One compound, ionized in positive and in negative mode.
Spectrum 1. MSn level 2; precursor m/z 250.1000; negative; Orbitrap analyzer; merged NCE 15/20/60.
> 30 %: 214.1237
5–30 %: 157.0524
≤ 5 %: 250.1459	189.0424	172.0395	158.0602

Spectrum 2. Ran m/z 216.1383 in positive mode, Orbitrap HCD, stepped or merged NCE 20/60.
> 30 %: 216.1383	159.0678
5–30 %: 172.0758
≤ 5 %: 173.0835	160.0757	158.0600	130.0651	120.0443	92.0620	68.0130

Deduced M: 215.1306 from 250.1000 as [M+Cl]-; 215.1310 from 216.1383 as [M+H]+.
{"formula": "C14H17NO", "fragments": "from the [M+Cl]- precursor, 158.0602 C10H8NO-; 157.0524 C10H7NO-", "smiles": "CCCCCc1cc(=O)c2ccccc2[nH]1", "name": "2-Pentyl-1H-quinolin-4-one"}
